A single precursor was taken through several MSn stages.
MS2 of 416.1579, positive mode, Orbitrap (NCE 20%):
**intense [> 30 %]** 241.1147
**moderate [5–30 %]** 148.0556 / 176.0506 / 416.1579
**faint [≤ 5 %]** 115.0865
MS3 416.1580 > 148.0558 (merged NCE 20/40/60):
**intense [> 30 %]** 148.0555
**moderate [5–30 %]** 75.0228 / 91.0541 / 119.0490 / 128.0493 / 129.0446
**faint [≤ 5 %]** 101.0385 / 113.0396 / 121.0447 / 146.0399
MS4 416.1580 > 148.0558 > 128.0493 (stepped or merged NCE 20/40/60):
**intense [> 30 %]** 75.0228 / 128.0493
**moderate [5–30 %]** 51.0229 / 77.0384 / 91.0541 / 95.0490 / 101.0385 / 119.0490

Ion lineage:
C22H21F3N3O2+ -(C13H14F2N2O2)-> C9H7FN+ -(FH)-> C9H6N+
Q: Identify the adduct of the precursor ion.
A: [M+H]+
Q: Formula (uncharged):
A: C22H20F3N3O2
Q: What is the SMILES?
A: O=C(Cc1c[nH]c2ccc(F)cc12)NC1CCCN(Cc2ccc(F)cc2F)C1=O
